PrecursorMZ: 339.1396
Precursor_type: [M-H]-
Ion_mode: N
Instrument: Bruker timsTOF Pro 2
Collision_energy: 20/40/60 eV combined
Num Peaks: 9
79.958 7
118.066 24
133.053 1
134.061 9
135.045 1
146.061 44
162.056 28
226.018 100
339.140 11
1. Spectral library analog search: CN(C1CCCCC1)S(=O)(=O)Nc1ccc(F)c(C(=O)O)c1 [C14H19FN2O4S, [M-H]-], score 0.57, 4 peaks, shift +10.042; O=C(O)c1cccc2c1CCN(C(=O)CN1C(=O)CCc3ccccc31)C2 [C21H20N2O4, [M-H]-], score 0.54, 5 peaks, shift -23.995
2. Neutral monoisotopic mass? 340.1457
3. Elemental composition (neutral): C16H24N2O4S
4. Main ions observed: 226.018 C9H8NO4S-; 162.056 C9H8NO2-; 146.061 C9H8NO-
5. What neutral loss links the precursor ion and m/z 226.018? C7H15N
6. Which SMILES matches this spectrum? O=S(=O)(Nc1cccc(CCC(=O)O)c1)N(C)C1CCCCC1
